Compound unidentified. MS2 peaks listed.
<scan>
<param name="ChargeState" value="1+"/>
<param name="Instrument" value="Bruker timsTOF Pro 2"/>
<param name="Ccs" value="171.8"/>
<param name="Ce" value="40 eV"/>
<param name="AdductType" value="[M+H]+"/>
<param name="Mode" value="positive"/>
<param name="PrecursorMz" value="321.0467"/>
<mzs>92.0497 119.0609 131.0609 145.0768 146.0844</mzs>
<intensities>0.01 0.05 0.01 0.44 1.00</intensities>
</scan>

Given [M+H]+, one obtains M = 321.0467 - 1.0073 = 320.0394 Da.
Even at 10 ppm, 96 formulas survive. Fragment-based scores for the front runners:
C13H12N4O2S2 -2.3 ppm, 100%
C15H13ClN2O2S +2.5 ppm, 100%
C9H9FN4O8 -3.2 ppm, 100%
Peak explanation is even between C15H13ClN2O2S and C13H12N4O2S2. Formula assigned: C15H13ClN2O2S (+2.5 ppm, RDBE 10).
Fragment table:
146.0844 C9H10N2+, loss of C6H4ClO2S
145.0768 C9H9N2+, loss of C6H5ClO2S
119.0609 C7H7N2+, loss of C8H7ClO2S
Pretty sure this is 2-[(3-chlorobenzenesulfonyl)methyl]-8-methylimidazo[1,2-a]pyridine, C15H13ClN2O2S, SMILES Cc1cccn2cc(CS(=O)(=O)c3cccc(Cl)c3)nc12.
